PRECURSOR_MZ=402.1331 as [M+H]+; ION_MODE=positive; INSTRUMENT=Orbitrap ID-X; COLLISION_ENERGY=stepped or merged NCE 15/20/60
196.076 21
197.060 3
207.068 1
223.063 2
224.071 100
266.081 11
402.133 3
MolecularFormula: C24H19NO5. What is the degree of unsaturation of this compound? 16. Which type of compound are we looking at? Benzenoids > Phenol esters. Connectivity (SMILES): CC(=O)Oc1ccc(C2(c3ccc(OC(C)=O)cc3)C(=O)Nc3ccccc32)cc1. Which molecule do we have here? Oxyphenisatin acetate.
